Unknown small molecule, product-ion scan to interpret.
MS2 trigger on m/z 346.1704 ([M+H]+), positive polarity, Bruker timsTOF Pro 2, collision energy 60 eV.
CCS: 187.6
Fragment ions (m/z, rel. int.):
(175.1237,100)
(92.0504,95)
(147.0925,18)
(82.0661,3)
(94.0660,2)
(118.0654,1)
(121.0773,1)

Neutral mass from [M+H]+: 346.1704 - 1.0073 = 345.1631 Da.
How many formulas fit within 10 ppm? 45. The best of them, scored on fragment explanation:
C12H18F3N9 -1.7 ppm, 100%
C17H23N5OS +2.3 ppm, 100%
C22H20FN3 -2.9 ppm, 100%
C13H23N5O6 -5.0 ppm, 100%
Product-ion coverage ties C17H23N5OS with C12H18F3N9; formula assigned as C17H23N5OS (+2.3 ppm, RDBE 9).
Explained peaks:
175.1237 C11H15N2+, loss of C6H9N3OS
147.0925 C9H11N2+, loss of C8H13N3OS
92.0504 C6H6N+, loss of C11H18N4OS
82.0661 C5H8N+, loss of C12H16N4OS
These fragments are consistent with N-[5-(propan-2-yl)-1,3,4-thiadiazol-2-yl]-1-[(pyridin-4-yl)methyl]piperidine-2-carboxamide, C17H23N5OS (CC(C)c1nnc(NC(=O)C2CCCCN2Cc2ccncc2)s1).
